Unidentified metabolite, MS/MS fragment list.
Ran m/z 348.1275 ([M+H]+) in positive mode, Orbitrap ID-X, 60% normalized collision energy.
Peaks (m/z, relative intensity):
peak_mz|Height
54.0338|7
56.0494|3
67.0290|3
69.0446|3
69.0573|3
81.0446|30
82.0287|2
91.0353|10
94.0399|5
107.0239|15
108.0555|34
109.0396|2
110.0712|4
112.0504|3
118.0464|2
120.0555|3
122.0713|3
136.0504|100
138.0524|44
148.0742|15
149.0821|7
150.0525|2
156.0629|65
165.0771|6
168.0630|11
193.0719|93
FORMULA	C13H16F3N5O3
SMILES	Cn1c(=O)c2[nH]c(CN3CCC(O)(C(F)(F)F)C3)nc2n(C)c1=O
